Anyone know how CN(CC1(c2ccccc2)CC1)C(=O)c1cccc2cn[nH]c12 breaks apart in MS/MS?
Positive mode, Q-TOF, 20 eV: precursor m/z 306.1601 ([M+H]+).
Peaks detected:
# >30%
131.0862, 145.0403, 176.0824
# 5-30%
103.0548, 306.1610
# <5%
91.0544, 158.0720, 275.1178
